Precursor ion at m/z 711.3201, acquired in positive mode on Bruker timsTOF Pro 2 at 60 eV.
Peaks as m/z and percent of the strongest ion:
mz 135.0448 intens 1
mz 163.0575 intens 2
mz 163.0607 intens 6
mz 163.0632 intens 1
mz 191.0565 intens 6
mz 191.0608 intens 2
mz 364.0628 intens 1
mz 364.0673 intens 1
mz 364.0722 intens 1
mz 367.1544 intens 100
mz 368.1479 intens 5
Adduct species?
[2M+Na]+
Elemental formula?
C18H21FN4O2
Proposed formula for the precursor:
C36H42F2N8NaO4+
Write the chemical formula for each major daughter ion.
367.1544 C18H21FN4NaO2+, 191.0565 C8H7N4O2+
Deduced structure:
O1CCCC1Cn1cc(NC(=O)NC2CC2c2cccc(F)c2)cn1
